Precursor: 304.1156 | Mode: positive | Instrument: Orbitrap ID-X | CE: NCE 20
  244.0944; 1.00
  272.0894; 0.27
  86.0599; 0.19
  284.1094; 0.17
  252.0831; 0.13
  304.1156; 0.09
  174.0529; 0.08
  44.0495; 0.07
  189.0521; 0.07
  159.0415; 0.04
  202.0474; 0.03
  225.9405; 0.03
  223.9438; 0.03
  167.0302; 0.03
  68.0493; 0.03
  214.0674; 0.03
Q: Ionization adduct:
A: [M+H]+
Q: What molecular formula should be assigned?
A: C14H16F3NO3
Q: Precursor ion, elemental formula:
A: C14H17F3NO3+
Q: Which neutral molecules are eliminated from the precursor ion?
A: FH (hydrogen fluoride) to 284.1094; CH4O (methanol) to 272.0894
Q: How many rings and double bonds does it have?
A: 6
Q: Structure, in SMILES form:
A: COC(C(=O)NC1CC(O)C1)c1ccccc1C(F)(F)F
Q: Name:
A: 2-methoxy-N-[(1r,3r)-3-hydroxycyclobutyl]-2-[2-(trifluoromethyl)phenyl]acetamide
